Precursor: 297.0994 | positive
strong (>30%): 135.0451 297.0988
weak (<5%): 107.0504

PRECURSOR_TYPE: [M+H]+. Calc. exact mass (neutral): 296.0909. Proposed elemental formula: C15H12N4O3. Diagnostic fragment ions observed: 135.0451 = methylenedioxybenzyl or methoxybenzoyl. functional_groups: ester, methoxy, benzene ring. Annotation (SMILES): COc1ccc(C(=O)Oc2ccc(-n3cnnn3)cc2)cc1. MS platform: Bruker timsTOF Pro 2. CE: 20 eV. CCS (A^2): 179.5.
